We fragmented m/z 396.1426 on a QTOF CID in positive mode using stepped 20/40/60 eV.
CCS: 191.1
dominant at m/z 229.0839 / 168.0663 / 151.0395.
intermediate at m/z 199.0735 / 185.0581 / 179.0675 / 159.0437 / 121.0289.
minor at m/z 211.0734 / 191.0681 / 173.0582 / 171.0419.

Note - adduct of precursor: [M+H]+
Neutral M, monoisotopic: 395.1344
Formulas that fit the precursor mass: C13H26ClF3N3O3P (+0.2 ppm), C17H30ClNO3S2 (-0.6 ppm), C20H20F3NO4 (+2.2 ppm), C15H27ClN3O5P (-6.0 ppm); 132 CHNOPSFCl formulas within 10 ppm
Formula: C20H20F3NO4
Peak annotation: 229.0839 C12H12F3O+; 199.0735 C11H10F3+; 121.0289 C7H5O2+
SMILES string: O=C(NC1(c2cccc(C(F)(F)F)c2)CCOCC1)c1occ2c1CCOC2
What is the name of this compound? N-{4-[3-(trifluoromethyl)phenyl]oxan-4-yl}-4H,6H,7H-furo[3,4-c]pyran-1-carboxamide
